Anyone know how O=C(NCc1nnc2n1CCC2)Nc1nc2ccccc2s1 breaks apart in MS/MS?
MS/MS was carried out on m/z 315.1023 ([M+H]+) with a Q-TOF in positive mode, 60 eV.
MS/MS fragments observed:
intense [30-100%]: [122.0722 [C6H8N3+]]
moderate [5-30%]: [93.0582, 110.0721 [C5H8N3+], 150.0015, 151.0330 [C7H7N2S+], 165.0780 [C7H9N4O+], 177.0128 [C8H5N2OS+]]
faint [0-5%]: [92.0509, 109.0117, 149.0171 [C7H5N2S+]]
